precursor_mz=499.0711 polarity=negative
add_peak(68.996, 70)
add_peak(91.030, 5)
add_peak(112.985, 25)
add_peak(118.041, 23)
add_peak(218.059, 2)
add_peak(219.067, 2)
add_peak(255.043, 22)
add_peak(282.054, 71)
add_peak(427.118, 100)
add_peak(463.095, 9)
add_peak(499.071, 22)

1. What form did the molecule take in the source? [M+Cl]-
2. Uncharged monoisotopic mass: 464.1031
3. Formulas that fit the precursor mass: C20H21F4O6P (+1.1 ppm), C14H19Cl2FN10O3 (+3.1 ppm), C22H18Cl2N8 (-3.1 ppm), C25H13FN6O3 (-3.5 ppm), C13H27ClFN6O3PS2 (+4.5 ppm); 202 CHNOPSFCl formulas within 5 ppm
4. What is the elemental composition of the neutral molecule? C22H18Cl2N8
5. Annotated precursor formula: C22H18Cl3N8-
6. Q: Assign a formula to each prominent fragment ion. 463.095 C22H17Cl2N8-; 427.118 C22H16ClN8-; 118.041 C6H4N3-
7. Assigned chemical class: Diazines / Pyrimidines and pyrimidine derivatives
8. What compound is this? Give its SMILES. Cc1cnc(-c2cnc(NCCNc3ccc(C#N)cn3)nc2-c2ccc(Cl)cc2Cl)[nH]1
9. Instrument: Orbitrap ID-X, MSn scans merged into one pseudo-MS2
10. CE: stepped or merged NCE 15/20/40/60
